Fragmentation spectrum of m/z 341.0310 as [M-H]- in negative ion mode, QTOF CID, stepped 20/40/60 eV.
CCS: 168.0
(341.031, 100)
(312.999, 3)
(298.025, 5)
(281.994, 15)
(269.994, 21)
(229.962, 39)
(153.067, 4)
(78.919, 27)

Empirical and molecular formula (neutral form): C14H16BrFN2O2. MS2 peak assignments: 269.994 C11H10BrFNO-, 229.962 C8H6BrFNO-, 78.919 Br-. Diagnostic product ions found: 78.919 = bromide. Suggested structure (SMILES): Fc1cc(Br)c(C)c(C(=O)NC2(CC(N)=O)CCC2)c1.
